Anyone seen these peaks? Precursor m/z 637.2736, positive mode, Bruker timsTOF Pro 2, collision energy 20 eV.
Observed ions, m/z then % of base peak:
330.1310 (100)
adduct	[2M+Na]+
neutral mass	307.1420
formula	C16H21NO5
fragments	330.1310 C16H21NNaO5+
